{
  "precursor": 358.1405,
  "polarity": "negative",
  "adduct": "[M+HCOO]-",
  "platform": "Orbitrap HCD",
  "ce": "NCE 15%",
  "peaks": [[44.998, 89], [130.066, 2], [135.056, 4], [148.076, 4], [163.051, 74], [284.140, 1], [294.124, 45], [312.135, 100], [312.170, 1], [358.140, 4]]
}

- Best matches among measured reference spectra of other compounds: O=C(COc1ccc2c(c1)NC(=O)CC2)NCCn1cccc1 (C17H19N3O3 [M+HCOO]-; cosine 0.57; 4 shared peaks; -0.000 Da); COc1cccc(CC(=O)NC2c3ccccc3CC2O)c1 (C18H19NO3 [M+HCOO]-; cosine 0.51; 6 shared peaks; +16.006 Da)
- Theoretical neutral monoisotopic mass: 313.1426
- Which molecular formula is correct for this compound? C17H19N3O3
- MS2 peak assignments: 312.135 C17H18N3O3-; 294.124 C17H16N3O2-; 163.051 C8H7N2O2-; 148.076 C9H10NO-; 135.056 C7H7N2O-
- Connectivity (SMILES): c1ccc2c(c1)CC(O)C2NC(=O)NCc1ccnc(OC)c1
